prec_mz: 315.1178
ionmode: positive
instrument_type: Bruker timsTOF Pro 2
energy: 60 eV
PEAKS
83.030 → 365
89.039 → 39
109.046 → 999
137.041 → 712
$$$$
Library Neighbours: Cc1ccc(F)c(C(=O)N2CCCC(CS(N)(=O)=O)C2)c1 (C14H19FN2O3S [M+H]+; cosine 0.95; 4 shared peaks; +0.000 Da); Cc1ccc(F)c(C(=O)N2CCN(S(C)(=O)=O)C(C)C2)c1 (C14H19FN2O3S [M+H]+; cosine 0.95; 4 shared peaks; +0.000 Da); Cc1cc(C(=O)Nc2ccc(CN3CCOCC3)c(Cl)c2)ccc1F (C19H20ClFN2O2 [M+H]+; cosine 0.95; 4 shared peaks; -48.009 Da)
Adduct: [M+H]+
Neutral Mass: 314.1100
Candidate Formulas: C14H19FN2O3S (+1.5 ppm), C9H23ClN6S2 (-2.8 ppm), C9H15ClN10O (-4.3 ppm); 50 CHNOPSFCl formulas within 10 ppm
Formula: C14H19FN2O3S
Smiles: Cc1ccc(C(=O)N2CCN(S(C)(=O)=O)C(C)C2)c(F)c1
